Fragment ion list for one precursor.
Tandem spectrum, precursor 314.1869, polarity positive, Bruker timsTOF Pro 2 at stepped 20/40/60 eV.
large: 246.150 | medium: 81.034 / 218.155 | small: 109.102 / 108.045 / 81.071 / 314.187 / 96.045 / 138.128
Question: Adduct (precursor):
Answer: [M+H]+
Question: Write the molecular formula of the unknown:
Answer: C18H23N3O2
Question: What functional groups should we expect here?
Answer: amide, pyrrolidine, furan, pyrazole
Question: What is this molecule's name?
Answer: rac-1-({5-[(3aR,6aR)-3,3-dimethyl-octahydrocyclopenta[b]pyrrole-1-carbonyl]furan-2-yl}methyl)-1H-pyrazole
Question: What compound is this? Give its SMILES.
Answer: CC1(C)CN(C(=O)c2ccc(Cn3cccn3)o2)C2CCCC21
